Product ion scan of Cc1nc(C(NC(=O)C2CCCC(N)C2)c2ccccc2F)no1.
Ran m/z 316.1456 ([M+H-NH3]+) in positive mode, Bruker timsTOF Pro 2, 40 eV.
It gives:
191.063; 72.4 | 150.036; 67.2 | 149.052; 100.0 | 124.057; 17.1 | 122.041; 28.4 | 120.038; 8.4 | 81.070; 52.6 | 79.055; 11.0
Collision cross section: 171.2
